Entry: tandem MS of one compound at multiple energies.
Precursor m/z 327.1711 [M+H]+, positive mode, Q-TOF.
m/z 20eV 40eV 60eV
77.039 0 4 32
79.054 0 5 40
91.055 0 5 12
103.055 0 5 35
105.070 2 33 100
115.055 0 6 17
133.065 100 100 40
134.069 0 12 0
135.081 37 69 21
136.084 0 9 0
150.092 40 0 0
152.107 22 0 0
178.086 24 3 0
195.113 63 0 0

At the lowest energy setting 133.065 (C9H9O+) is the base peak; at the highest, 105.070 (C8H9+) is.
{"formula": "C19H22N2O3", "smiles": "COc1ccccc1CCNC(=O)NC1c2ccccc2CC1O"}
